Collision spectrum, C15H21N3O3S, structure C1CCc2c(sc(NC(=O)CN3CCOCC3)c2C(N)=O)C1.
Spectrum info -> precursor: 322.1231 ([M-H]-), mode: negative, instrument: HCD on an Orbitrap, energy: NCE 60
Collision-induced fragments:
**Strong, > 30 %** 125.0422, 150.0009 [C7H4NOS-], 152.0530 [C8H10NS-], 161.0711, 178.0321 [C9H8NOS-]
**Medium, 5–30 %** 41.9980 [CNO-], 82.0293 [C4H4NO-]
